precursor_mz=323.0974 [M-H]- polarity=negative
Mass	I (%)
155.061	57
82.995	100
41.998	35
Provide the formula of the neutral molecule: C17H16N4OS. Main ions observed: 82.995 C4H3S-, 41.998 CNO-. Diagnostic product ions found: 41.998 = cyanate. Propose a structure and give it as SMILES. c1cncc(-c2ncccc2CNC(=O)NCc2cccs2)c1. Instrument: Orbitrap ID-X. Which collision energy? 60% (normalized).
